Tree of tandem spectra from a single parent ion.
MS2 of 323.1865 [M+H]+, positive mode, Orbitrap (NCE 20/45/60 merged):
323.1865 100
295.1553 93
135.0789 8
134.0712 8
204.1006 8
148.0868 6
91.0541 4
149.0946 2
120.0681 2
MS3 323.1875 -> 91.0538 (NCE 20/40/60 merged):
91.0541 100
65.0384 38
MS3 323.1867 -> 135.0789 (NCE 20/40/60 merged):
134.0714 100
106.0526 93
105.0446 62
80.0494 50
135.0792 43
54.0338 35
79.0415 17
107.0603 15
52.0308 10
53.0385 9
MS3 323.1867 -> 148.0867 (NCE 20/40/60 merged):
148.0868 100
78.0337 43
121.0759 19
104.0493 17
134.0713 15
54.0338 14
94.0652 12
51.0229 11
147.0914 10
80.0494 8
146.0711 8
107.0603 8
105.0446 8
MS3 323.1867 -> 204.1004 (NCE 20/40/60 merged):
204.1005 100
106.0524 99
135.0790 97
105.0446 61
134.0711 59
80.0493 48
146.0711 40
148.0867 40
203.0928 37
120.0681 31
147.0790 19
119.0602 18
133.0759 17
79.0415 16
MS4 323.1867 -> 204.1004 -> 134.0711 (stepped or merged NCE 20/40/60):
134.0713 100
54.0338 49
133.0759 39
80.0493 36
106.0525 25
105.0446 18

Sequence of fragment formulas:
C19H23N4O+ -(C12H16N4O)-> C7H7+
C19H23N4O+ -(C12H14NO)-> C7H9N3+
C19H23N4O+ -(C11H13NO)-> C8H10N3+
C19H23N4O+ -(C9H11)-> C10H12N4O+ -(C3H4NO)-> C7H8N3+
formula	C19H22N4O
smiles	O=C1CN(c2cc(C3CCC3)ncn2)CCN1Cc1ccccc1
name	1-Benzyl-4-(6-cyclobutylpyrimidin-4-yl)piperazin-2-one
